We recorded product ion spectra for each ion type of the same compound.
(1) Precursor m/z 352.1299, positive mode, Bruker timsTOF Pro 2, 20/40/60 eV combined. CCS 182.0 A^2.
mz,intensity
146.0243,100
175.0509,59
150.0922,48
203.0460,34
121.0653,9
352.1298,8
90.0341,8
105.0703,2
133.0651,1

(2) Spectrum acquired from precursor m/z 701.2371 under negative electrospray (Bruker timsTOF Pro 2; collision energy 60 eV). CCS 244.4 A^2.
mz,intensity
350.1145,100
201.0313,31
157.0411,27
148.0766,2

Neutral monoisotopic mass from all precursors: 351.1226 from 352.1299 as [M+H]+, 351.1222 from 701.2371 as [2M-H]-.
1. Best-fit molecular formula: C19H17N3O4
2. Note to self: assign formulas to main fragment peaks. from the [2M-H]- precursor, 350.1145 C19H16N3O4-, 201.0313 C10H5N2O3-, 157.0411 C9H5N2O-
3. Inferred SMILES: O=C(Cn1c(=O)[nH]c2ccccc2c1=O)N1CCc2ccc(O)cc2C1
